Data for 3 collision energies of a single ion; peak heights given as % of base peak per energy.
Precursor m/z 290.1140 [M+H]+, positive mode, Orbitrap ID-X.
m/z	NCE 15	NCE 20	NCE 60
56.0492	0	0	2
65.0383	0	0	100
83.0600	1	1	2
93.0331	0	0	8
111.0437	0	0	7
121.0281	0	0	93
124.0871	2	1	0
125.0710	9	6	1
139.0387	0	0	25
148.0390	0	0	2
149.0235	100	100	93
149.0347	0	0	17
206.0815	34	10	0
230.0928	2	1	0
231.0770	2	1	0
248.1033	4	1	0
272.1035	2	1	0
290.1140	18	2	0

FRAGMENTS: 206.0815 C11H12NO3+, 149.0347 C7H5N2O2+, 149.0235 C8H5O3+, 121.0281 C7H5O2+
FORMULA: C14H15N3O4
SMILES: CCC(NC(=O)c1cccc(C(=O)O)c1)c1noc(C)n1
